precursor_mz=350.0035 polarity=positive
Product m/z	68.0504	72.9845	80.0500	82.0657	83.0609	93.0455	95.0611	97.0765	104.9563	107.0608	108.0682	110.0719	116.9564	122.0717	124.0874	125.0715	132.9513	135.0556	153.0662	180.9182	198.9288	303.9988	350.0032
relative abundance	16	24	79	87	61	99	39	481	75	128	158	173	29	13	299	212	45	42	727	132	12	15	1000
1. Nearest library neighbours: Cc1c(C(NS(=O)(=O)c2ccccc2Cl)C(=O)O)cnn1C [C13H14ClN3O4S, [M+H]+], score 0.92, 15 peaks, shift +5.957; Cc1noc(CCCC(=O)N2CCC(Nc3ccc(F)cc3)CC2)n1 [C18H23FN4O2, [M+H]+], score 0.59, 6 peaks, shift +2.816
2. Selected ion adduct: [M+H]+
3. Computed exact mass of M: 348.9958
4. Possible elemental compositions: C18H8NO3PS (-0.1 ppm), C11H12ClN3O4S2 (+1.3 ppm), C8H4F5N3O7 (-2.1 ppm), C9H9ClN5O6P (-4.8 ppm); 114 CHNOPSFCl formulas within 10 ppm
5. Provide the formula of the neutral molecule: C11H12ClN3O4S2
6. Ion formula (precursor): C11H13ClN3O4S2+
7. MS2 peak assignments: 180.9182 C4H2ClO2S2+; 153.0662 C7H9N2O2+; 125.0715 C6H9N2O+; 124.0874 C6H10N3+; 110.0719 C5H8N3+; 108.0682 C6H8N2+; 107.0608 C6H7N2+; 97.0765 C5H9N2+
8. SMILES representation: Cc1c(C(NS(=O)(=O)c2ccc(Cl)s2)C(=O)O)cnn1C
9. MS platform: Bruker timsTOF Pro 2
10. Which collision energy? 20/40/60 eV combined
11. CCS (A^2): 177.2
